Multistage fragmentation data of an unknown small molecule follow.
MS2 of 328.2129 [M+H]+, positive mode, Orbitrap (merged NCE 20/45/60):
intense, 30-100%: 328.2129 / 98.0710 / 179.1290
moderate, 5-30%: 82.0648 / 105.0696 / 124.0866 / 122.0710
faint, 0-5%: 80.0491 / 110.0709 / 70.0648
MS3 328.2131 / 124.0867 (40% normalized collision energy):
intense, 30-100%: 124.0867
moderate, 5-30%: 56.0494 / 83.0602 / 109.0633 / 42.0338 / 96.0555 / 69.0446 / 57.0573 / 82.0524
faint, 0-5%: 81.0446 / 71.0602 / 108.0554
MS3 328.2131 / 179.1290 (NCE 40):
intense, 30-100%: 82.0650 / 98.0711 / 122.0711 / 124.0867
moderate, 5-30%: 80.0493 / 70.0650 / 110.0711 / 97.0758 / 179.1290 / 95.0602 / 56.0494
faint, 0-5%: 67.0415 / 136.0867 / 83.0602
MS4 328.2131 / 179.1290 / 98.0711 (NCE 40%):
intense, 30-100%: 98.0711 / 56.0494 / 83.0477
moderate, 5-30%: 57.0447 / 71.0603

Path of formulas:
C18H26N5O+, minus C12H16N2O gives C6H10N3+
C18H26N5O+, minus C9H11NO gives C9H15N4+, minus C5H7N gives C4H8N3+
So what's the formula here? C18H25N5O
2D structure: Cc1ccc(CNC(=O)CN2CCN(c3nccn3C)CC2)cc1
